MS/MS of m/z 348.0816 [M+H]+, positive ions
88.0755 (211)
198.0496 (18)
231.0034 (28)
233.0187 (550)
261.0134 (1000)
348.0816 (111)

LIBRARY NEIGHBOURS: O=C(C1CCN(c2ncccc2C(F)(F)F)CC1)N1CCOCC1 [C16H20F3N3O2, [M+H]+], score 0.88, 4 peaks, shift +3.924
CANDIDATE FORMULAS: C16H11F6NO (-0.5 ppm), C18H18ClNO2S (-1.0 ppm), C19H13N3O2S (+4.3 ppm); 47 CHNOPSFCl formulas within 5 ppm
FORMULA: C18H18ClNO2S
FRAGMENTS: 261.0134 C14H10ClOS+; 233.0187 C13H10ClS+; 88.0755 C4H10NO+
SMILES: O=C(Cc1cc(Cl)ccc1Sc1ccccc1)N1CCOCC1
INSTRUMENT: Orbitrap ID-X
COLLISION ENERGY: NCE 15
